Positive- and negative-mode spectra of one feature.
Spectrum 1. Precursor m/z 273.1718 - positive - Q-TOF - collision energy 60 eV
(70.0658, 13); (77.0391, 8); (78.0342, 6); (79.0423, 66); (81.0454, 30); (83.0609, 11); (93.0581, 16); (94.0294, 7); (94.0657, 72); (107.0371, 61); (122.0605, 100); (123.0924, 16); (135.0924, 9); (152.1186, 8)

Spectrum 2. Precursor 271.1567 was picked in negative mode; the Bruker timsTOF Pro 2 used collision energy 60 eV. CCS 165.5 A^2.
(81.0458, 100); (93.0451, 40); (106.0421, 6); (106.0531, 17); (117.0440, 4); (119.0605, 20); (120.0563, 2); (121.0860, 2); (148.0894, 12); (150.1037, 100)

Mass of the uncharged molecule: 272.1645 from 273.1718 as [M+H]+; 272.1640 from 271.1567 as [M-H]-.
- What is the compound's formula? C15H20N4O
- Which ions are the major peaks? from the [M+H]+ precursor, 122.0605 C7H8NO+, 94.0657 C6H8N+, 93.0581 C6H7N+, 81.0454 C4H5N2+, 79.0423 C5H5N+
- What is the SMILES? c1cn[nH]c1C1CCCN(C(=O)c2cc[nH]c2CC)C1
